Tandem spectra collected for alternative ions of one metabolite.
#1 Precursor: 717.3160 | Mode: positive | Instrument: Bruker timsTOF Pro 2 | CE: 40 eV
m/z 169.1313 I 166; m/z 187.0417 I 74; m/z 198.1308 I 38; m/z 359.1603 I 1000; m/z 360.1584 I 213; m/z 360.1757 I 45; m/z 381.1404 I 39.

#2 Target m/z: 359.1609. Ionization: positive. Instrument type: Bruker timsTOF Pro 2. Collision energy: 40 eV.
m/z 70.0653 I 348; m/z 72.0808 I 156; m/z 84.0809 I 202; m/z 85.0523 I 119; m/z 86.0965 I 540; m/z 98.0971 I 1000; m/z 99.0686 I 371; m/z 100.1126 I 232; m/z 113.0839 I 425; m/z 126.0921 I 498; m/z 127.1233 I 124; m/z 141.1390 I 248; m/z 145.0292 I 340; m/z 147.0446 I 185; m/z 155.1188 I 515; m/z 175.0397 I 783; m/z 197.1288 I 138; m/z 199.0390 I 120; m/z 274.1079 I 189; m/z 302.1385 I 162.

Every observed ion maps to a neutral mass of 358.1544 from 717.3160 as [2M+H]+; 358.1536 from 359.1609 as [M+H]+.
Elemental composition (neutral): C19H22N2O5
What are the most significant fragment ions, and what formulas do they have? from the [2M+H]+ precursor, 359.1603 C19H23N2O5+
Any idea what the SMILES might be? CCCN1CCCN(C(=O)COc2ccc3ccc(=O)oc3c2)CC1=O
Title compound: 4-{2-[(2-oxo-2H-chromen-7-yl)oxy]acetyl}-1-propyl-1,4-diazepan-2-one
